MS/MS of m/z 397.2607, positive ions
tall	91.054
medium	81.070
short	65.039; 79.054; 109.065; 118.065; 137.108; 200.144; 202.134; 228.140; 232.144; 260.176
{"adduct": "[M+H]+", "neutral_mass": "396.2525", "formula": "C23H32N4O2", "fragments": "260.176 C15H22N3O+, 228.140 C15H18NO+, 91.054 C7H7+, 81.070 C6H9+", "smiles": "COCCn1nc(C)c(NC(=O)C23CCCC2CN(Cc2ccccc2)C3)c1C", "instrument": "Bruker timsTOF Pro 2", "collision_energy": "60 eV", "ccs": "204.3"}
